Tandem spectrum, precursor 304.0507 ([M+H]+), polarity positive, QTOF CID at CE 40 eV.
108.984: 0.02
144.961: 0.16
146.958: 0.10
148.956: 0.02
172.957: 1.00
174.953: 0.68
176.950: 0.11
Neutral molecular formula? C13H15Cl2NO3
Assigned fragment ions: 172.957 C7H3Cl2O+, 144.961 C6H3Cl2+
Predicted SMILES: COC(=O)C(NC(=O)c1ccc(Cl)cc1Cl)C(C)C
Annotated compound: methyl (2S)-2-[(2,4-dichlorophenyl)formamido]-3-methylbutanoate
